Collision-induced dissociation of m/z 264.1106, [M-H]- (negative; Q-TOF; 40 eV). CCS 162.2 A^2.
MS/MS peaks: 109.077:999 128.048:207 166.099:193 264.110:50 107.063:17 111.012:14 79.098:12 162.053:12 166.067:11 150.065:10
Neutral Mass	265.1175
Formula	C11H15N5O3
Rdbe	7
Groups	amide, pyrazole
Smiles	n1oc(O)nc1CN(C)C(=O)c1cnn(C)c1CC
Name	5-ethyl-N-[(5-hydroxy-1,2,4-oxadiazol-3-yl)methyl]-N,1-dimethyl-1H-pyrazole-4-carboxamide
